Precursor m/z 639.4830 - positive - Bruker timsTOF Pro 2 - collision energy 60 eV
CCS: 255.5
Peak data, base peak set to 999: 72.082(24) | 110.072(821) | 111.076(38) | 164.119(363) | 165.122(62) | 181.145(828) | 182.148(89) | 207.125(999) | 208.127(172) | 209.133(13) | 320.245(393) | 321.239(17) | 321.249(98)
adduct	[2M+H]+
formula	C17H29N5O
fragments	320.245 C17H30N5O+, 207.125 C10H15N4O+, 181.145 C9H17N4+, 164.119 C9H14N3+, 110.072 C5H8N3+
smiles	CCC1(CNC(=O)NC(c2nnc3n2CCC3)C(C)C)CCC1
name	3-[(1-ethylcyclobutyl)methyl]-1-(2-methyl-1-{5H,6H,7H-pyrrolo[2,1-c][1,2,4]triazol-3-yl}propyl)urea
